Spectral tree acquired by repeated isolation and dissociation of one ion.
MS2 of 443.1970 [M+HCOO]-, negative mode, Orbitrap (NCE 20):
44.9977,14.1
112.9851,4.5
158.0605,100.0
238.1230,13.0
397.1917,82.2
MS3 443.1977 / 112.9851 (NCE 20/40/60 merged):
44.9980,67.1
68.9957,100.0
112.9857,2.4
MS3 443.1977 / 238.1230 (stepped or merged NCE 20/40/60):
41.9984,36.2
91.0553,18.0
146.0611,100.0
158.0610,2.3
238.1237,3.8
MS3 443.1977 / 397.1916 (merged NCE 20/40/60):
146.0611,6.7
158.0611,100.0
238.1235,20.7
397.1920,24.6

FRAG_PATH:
C27H27N2O4-, minus C11H11NO3 gives C16H16NO-
C27H27N2O4-, minus CH2O2 gives C26H25N2O2-
Formula	C26H26N2O2
Smiles	CC(NC(=O)C(Cc1ccccc1)Cc1ccccc1)c1ccc2c(c1)CC(=O)N2
